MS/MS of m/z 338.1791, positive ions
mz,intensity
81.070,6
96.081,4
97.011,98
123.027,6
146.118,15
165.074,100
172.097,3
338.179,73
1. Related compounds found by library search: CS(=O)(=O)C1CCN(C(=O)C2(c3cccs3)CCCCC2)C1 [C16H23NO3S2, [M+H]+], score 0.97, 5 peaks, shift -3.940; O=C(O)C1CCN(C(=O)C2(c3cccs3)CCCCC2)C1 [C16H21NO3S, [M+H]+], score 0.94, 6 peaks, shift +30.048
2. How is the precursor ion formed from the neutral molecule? [M+H]+
3. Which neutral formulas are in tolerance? C18H27NO3S (+2.0 ppm), C10H23N7O6 (+2.5 ppm), C16H29F2NS2 (+2.6 ppm), C11H21F6N5 (+5.1 ppm), C14H23N7OS (+9.9 ppm); 31 CHNOPSFCl formulas within 10 ppm
4. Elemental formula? C18H27NO3S
5. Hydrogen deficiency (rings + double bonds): 6
6. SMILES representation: COCC1(CO)CCN(C(=O)C2(c3cccs3)CCCCC2)C1
7. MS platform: Bruker timsTOF Pro 2
8. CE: stepped 20/40/60 eV
9. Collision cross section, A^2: 176.7
